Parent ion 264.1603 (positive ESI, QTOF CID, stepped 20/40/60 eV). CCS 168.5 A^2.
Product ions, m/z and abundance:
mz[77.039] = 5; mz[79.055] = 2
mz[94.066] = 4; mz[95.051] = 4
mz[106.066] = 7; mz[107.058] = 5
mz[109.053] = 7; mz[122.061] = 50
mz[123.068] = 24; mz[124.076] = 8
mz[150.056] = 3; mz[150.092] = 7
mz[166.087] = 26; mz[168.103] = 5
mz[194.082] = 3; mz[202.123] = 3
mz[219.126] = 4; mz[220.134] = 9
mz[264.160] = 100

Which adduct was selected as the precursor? [M+H]+. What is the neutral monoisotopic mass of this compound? 263.1521. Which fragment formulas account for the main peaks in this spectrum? 220.134 C13H18NO2+, 166.087 C9H12NO2+, 124.076 C7H10NO+, 123.068 C7H9NO+, 122.061 C7H8NO+. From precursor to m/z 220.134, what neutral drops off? C2H4O. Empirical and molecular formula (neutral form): C15H21NO3. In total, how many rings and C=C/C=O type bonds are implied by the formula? 6. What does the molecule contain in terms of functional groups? amide, alcohol, benzene ring. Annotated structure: Cc1cc(NC(=O)CC2CCC2)ccc1OCCO.
